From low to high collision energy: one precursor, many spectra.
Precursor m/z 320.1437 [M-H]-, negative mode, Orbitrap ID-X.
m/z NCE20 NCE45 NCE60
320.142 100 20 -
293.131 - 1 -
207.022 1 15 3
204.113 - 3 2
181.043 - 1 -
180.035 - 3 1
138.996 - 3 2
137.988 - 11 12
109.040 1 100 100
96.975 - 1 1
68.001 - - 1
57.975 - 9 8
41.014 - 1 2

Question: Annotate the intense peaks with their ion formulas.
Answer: 207.022 C9H7N2O2S-; 137.988 C5H2N2OS-
Question: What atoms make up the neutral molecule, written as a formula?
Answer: C16H23N3O2S
Question: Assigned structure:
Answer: CCC1CCCCN1C(=O)Cc1csc(NC(=O)C2CC2)n1
